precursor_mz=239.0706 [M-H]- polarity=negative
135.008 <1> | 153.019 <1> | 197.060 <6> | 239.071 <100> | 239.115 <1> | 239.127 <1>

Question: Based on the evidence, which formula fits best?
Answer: C15H12O3
Question: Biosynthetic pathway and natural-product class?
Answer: Shikimates and Phenylpropanoids; Flavonoids; Flavanones
Question: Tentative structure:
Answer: O=C1CC(c2ccccc2)Oc2cc(O)ccc21
Question: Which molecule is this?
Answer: 7-hydroxyflavanone
Question: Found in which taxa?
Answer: Virola surinamensis, Zuccagnia punctata, Muntingia calabura and others
Question: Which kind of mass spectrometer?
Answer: Orbitrap ID-X
Question: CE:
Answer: 20% (normalized)
